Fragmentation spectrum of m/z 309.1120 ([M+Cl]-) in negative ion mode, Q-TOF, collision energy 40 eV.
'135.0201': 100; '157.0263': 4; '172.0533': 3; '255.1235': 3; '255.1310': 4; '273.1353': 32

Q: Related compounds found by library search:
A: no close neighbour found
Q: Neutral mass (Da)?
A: 274.1430
Q: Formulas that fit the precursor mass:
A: C14H18N4O2 (-1.4 ppm), C9H21F3N4S (-4.8 ppm), C12H23N2O3P (-7.4 ppm); 15 CHNOPSFCl formulas within 10 ppm
Q: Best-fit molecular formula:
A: C14H18N4O2
Q: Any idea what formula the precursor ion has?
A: C14H18ClN4O2-
Q: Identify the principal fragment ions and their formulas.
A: 273.1353 C14H17N4O2-, 135.0201 C6H3N2O2-
Q: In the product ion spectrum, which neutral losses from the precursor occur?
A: ClH (hydrogen chloride) to 273.1353
Q: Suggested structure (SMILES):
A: Cn1cc(C(=O)Nc2ccncc2O)c(C(C)(C)C)n1
